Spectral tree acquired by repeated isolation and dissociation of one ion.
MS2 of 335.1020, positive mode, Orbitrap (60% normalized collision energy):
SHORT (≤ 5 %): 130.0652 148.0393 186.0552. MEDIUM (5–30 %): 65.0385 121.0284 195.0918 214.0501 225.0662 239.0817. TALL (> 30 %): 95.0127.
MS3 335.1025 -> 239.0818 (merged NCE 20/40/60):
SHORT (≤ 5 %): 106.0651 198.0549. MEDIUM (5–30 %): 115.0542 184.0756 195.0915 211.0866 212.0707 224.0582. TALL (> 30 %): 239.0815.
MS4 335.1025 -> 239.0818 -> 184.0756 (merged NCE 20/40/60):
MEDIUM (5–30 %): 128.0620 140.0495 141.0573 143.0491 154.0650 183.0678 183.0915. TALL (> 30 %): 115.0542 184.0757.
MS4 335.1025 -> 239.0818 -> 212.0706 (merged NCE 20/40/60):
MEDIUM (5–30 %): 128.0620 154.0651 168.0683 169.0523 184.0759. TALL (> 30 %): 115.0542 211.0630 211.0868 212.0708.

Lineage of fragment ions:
C19H15N2O4+ -(C5H4O2)-> C14H11N2O2+ -(C2HNO)-> C12H10NO+
C19H15N2O4+ -(C5H4O2)-> C14H11N2O2+ -(CHN)-> C13H10NO2+
Adduct	[M+H]+
Formula	C19H14N2O4
Smiles	CN1C(=O)c2cc(NC(=O)c3ccco3)ccc2Oc2ccccc21
